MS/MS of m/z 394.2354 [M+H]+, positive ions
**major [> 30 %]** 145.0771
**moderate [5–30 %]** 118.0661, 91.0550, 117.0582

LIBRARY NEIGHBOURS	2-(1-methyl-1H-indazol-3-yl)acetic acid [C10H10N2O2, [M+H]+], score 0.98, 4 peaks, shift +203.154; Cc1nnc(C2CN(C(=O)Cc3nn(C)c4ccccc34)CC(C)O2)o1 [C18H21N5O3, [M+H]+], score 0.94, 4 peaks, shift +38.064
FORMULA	C21H27N7O
FRAGMENTS	145.0771 C9H9N2+
GROUPS	amide; secondary amine; benzene ring; pyrrolidine; pyrazole; pyrimidine
SMILES	CNC(=O)c1nc(C)c(C)c(N2CCC(NCc3nn(C)c4ccccc34)C2)n1
INSTRUMENT	Bruker timsTOF Pro 2
COLLISION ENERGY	60 eV
CCS	200.8
